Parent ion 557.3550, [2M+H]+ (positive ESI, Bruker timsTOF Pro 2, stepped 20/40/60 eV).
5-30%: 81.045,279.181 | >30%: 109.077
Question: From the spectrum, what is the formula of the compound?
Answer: C14H22N4O2
Question: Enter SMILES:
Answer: C(C)(C)N(Cc1cnn(CC)c1)C(=O)C1CCNC1=O
Question: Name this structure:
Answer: N-[(1-ethyl-1H-pyrazol-4-yl)methyl]-2-oxo-N-(propan-2-yl)pyrrolidine-3-carboxamide
